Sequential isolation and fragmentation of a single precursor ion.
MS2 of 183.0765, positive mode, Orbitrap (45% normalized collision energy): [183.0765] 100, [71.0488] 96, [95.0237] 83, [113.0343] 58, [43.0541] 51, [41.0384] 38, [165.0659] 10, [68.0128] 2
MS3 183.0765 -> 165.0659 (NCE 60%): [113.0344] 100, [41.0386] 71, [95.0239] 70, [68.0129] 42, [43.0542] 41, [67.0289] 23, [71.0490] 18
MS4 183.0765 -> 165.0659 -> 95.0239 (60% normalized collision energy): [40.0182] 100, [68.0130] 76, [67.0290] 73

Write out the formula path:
C8H11N2O3+ -(H2O)-> C8H9N2O2+ -(C4H6O)-> C4H3N2O+
adduct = [M+H]+
formula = C8H10N2O3
smiles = O=C(O)c1cn(C2CCOC2)cn1
